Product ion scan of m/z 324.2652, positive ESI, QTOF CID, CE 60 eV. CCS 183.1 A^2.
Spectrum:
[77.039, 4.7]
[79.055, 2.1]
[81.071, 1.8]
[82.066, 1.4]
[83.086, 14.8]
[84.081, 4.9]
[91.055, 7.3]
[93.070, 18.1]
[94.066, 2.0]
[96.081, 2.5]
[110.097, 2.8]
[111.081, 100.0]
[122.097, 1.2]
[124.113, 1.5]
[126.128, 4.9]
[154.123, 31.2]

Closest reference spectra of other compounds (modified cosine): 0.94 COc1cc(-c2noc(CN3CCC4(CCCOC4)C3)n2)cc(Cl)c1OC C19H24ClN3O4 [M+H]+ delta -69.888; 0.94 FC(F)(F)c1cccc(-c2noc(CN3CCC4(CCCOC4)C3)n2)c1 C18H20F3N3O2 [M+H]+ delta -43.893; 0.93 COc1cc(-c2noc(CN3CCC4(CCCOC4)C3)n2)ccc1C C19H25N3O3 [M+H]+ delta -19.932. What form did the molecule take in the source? [M+H]+. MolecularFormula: C18H33N3O2. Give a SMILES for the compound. CC(C)N1CCC(NC(=O)CN2CCC3(CCCOC3)C2)CC1. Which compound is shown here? 2-{7-oxa-2-azaspiro[4.5]decan-2-yl}-N-[1-(propan-2-yl)piperidin-4-yl]acetamide.
